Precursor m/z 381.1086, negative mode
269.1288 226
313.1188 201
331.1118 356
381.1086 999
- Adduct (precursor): [M-H]-
- Formula: C18H20F2N2O3S
- Which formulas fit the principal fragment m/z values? 331.1118 C17H19N2O3S-
- Give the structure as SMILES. O(c1ccccc1S(=O)(=O)Nc1cccc2c1CN(CCC)C2)C(F)F
- Which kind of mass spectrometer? Orbitrap ID-X
- Energy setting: 20% (normalized)
